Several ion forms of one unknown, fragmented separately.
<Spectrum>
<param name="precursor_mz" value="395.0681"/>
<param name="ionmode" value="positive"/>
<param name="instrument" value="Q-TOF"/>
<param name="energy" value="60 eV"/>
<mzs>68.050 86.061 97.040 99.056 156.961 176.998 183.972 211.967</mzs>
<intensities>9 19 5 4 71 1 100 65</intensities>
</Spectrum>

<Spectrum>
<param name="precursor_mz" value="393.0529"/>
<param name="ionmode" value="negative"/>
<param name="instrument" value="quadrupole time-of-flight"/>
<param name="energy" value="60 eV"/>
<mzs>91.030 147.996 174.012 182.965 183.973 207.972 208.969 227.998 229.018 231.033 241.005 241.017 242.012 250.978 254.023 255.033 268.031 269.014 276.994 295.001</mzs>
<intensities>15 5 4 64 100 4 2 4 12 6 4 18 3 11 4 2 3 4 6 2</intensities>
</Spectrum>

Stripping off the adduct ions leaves 394.0608 from 395.0681 as [M+H]+; 394.0602 from 393.0529 as [M-H]-.
Best-fit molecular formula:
C17H16Cl2N4O3
Major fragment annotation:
from the [M+H]+ precursor, 211.967 C9H4Cl2NO+; 183.972 C8H4Cl2N+; 97.040 C4H5N2O+; 86.061 C4H8NO+; 68.050 C4H6N+
Compound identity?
(3R,5R)-1-(3,5-dichloro-1H-indole-2-carbonyl)-5-(5-ethyl-1,3,4-oxadiazol-2-yl)pyrrolidin-3-ol
Elucidated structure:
CCc1nnc(C2CC(O)CN2C(=O)c2[nH]c3ccc(Cl)cc3c2Cl)o1
